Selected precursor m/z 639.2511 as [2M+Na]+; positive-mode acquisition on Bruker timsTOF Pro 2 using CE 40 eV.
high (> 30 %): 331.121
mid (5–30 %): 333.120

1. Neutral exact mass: 308.1307
2. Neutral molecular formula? C14H20N4O2S
3. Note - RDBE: 7
